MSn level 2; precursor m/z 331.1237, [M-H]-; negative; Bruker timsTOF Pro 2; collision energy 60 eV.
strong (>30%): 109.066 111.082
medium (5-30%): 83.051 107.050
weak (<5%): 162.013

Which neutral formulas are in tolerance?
C16H20N4O2S (+0.8 ppm), C12H25FO7S (+1.4 ppm), C9H25N4O5PS (+8.0 ppm), C13H24N4O2S2 (-9.3 ppm); 62 CHNOPSFCl formulas within 10 ppm
Candidate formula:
C16H20N4O2S
Top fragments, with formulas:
162.013 C7H4N3S-, 111.082 C7H11O-, 109.066 C7H9O-, 107.050 C7H7O-, 83.051 C5H7O-
Compound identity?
N-[(2-hydroxy-1-methylcyclohexyl)methyl]-2-(pyrimidin-2-yl)-1,3-thiazole-5-carboxamide
Resolved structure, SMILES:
C1CCCC(O)C1(C)CNC(=O)c1cnc(-c2ncccn2)s1
